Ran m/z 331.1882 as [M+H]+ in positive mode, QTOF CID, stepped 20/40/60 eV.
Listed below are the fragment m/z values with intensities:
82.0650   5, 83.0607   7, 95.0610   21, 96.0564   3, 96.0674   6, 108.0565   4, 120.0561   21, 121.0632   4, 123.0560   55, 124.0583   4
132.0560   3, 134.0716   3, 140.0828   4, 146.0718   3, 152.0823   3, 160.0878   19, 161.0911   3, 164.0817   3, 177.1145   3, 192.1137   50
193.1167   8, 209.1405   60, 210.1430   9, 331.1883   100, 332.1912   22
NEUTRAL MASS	330.1804
PRECURSOR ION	C16H23N6O2+
FORMULA	C16H22N6O2
RDBE	9
SMILES	COC1CC(CNC(=O)Cn2cncc2C)N(c2ccncn2)C1
